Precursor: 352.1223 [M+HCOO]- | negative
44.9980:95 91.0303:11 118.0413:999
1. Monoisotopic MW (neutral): 307.1245
2. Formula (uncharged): C14H15F2N5O
3. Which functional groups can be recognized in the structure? amide, pyridine
4. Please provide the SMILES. O=C(NC1CCC(F)(F)CC1)c1cccnc1-n1cncn1
5. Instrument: Orbitrap ID-X
6. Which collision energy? 60% (normalized)
